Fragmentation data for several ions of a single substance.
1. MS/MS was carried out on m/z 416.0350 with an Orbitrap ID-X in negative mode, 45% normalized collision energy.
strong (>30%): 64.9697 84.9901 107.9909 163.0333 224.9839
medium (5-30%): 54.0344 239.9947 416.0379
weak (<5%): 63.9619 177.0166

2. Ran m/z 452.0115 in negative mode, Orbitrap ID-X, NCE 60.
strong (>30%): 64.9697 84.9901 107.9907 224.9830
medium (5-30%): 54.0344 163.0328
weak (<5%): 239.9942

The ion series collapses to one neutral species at 417.0423 from 416.0350 as [M-H]-; 417.0421 from 452.0115 as [M+Cl]-.
FORMULA: C16H14F3N3O3S2
FRAGMENTS: from the [M-H]- precursor, 224.9839 C7H4F3O3S-, 163.0333 C8H7N2S-, 107.9909 C5H2NS-, 84.9901 CF3O-, 64.9697 HO2S-
SMILES: Cn1nc(-c2cccs2)cc1CNS(=O)(=O)c1ccc(OC(F)(F)F)cc1
